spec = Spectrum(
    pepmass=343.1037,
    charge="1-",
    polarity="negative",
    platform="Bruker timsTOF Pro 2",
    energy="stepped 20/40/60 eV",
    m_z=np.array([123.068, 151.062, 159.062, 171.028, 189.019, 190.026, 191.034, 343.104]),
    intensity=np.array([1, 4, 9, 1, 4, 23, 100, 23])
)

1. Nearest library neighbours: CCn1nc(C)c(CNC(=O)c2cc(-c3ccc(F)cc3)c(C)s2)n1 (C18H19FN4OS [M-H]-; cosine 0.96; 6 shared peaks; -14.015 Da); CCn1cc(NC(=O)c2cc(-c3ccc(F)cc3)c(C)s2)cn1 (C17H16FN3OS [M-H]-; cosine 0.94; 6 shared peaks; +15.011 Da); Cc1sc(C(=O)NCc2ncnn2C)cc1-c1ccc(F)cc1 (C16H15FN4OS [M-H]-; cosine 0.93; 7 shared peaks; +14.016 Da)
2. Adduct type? [M-H]-
3. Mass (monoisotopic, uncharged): 344.1107
4. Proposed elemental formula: C17H17FN4OS
5. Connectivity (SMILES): Cc1sc(C(=O)NCc2nnc(C)n2C)cc1-c1ccc(F)cc1
